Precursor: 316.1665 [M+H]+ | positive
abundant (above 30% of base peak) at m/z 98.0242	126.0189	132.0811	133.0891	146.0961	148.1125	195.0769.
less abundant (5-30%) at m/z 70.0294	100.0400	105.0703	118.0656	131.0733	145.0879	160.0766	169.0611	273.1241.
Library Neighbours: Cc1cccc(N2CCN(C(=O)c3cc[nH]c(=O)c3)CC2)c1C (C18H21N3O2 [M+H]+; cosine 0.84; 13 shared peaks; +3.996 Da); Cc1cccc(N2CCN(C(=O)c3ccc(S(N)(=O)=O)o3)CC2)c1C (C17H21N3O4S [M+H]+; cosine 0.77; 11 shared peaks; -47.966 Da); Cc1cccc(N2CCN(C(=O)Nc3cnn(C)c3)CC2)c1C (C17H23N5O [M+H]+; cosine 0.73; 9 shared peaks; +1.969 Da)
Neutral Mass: 315.1583
Formula: C17H21N3O3
Smiles: COc1cc(C(=O)N2CCN(c3cccc(C)c3C)CC2)on1
Instrument: Bruker timsTOF Pro 2
Collision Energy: 40 eV
Ccs: 180.3
